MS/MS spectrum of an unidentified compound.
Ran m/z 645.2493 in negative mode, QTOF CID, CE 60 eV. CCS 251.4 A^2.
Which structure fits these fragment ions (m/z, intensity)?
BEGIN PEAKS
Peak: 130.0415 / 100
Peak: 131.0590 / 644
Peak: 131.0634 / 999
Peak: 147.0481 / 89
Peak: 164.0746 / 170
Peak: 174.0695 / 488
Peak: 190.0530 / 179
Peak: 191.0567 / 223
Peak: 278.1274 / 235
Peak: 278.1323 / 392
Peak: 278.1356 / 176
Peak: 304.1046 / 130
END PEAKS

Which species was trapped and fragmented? [2M-H]-
Give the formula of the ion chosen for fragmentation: C36H33N6O6-
Write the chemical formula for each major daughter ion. 278.1323 C17H16N3O-; 190.0530 C10H8NO3-; 174.0695 C9H8N3O-; 164.0746 C9H10NO2-; 131.0634 C8H7N2-
Which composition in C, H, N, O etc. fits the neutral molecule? C18H17N3O3
Which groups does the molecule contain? carboxylic acid; amide; benzene ring; pyrazole
Tentative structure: Cc1ccc2[nH]nc(C(=O)NC(Cc3ccccc3)C(=O)O)c2c1
Putative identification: (2S)-2-[(5-methyl-1H-indazol-3-yl)formamido]-3-phenylpropanoic acid
